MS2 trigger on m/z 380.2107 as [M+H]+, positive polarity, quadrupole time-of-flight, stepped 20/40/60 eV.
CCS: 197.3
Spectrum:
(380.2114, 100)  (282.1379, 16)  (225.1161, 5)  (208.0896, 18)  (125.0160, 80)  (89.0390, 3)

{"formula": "C20H30ClN3O2", "smiles": "CC(C)CCC(=O)NCC(=O)NC1CCN(Cc2ccc(Cl)cc2)CC1"}
